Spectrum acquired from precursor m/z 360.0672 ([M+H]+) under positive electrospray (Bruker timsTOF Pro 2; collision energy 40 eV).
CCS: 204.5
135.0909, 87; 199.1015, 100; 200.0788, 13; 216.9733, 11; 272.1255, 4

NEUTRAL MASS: 359.0594
FORMULA: C15H18ClNO5S
PRECURSOR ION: C15H19ClNO5S+
SMILES: CS(=O)(=O)c1ccc(Cl)c(C(=O)NC2CCC(C(=O)O)CC2)c1
